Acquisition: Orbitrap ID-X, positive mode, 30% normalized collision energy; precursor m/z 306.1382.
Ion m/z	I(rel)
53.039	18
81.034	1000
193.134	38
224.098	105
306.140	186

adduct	[M+H]+
formula	C14H19N5OS
precursor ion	C14H20N5OS+
smiles	Nc1nc(CSCc2ccco2)nc(N2CCCCC2)n1
